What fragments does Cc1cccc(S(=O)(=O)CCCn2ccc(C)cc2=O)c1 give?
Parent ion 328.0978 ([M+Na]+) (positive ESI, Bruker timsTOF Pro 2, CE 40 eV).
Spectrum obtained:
strong (>30%): 150.0919 [C9H12NO+]
medium (5-30%): 94.0654 [C6H8N+] 122.0609 [C7H8NO+] 172.0730 [C9H11NNaO+]
